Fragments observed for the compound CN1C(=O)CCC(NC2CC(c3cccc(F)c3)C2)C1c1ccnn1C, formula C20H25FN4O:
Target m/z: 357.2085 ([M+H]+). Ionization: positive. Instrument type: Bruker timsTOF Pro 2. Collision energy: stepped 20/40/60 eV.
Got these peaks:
M/Z	rel_int	assignment
357.2093	0.79	C20H26FN4O+
326.1671	0.20	C19H21FN3O+
284.1565	0.18	C17H19FN3+
272.1570	0.12	C16H19FN3+
209.1404	0.08	C10H17N4O+
192.1145	0.06	C10H14N3O+
190.0981	0.31	C10H12N3O+
178.0985	0.76	C9H12N3O+
150.1033	0.25
149.0769	1.00	C10H10F+
147.0616	0.13	C10H8F+
136.0878	0.04
134.0534	0.19	C9H7F+
133.0453	0.07	C9H6F+
129.0704	0.11	C10H9+
128.0626	0.06
127.0556	0.04
109.0459	0.98	C7H6F+
95.0613	0.10
83.0301	0.05
CCS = 192.3
